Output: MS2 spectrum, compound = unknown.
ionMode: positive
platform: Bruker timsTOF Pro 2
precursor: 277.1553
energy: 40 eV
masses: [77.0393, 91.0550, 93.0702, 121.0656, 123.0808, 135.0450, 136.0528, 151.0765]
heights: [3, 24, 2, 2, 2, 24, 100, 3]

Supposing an [M+H]+ ion, M works out to 277.1553 - 1.0073 = 276.1480 Da.
Filtering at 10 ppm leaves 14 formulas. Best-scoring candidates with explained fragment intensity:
C8H20N8OS -0.2 ppm, 19%
C15H20N2O3 +2.3 ppm, 99%
C9H21N6O2P +6.0 ppm, 84%
C8H17FN8O2 +7.9 ppm, 85%
Going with C15H20N2O3 here - most fragments fit it, +2.3 ppm off, RDBE 7.
The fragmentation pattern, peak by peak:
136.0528 C8H8O2+, loss of C7H13N2O
135.0450 C8H7O2+, loss of C7H14N2O
91.0550 C7H7+, loss of C8H14N2O3; benzyl/tropylium
Structure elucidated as c1(CNc2cc(C(C)C)on2)cccc(OC)c1OC; its formula is C15H20N2O3.
Similar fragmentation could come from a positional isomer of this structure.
